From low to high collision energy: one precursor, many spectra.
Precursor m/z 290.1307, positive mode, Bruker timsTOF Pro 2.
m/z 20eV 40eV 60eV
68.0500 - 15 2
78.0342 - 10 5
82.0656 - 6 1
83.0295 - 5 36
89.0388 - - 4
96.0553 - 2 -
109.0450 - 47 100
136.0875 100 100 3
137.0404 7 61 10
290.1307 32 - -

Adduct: [M+H]+
Fragments: 137.0404 C8H6FO+, 109.0450 C7H6F+
Formula: C15H16FN3O2
Smiles: Cc1cc(F)cc(C(=O)OCc2nnc(C)n2C2CC2)c1
